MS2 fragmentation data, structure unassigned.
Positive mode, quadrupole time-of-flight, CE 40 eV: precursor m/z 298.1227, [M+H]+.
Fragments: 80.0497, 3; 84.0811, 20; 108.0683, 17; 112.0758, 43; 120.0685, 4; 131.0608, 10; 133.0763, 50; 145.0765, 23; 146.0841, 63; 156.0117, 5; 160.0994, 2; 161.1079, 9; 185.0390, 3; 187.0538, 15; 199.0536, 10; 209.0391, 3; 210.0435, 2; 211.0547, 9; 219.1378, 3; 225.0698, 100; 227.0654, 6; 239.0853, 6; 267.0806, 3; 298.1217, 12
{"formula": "C13H19N3O3S", "smiles": "CN1CC(N(C)c2ccc(S(C)(=O)=O)cn2)CCC1=O"}
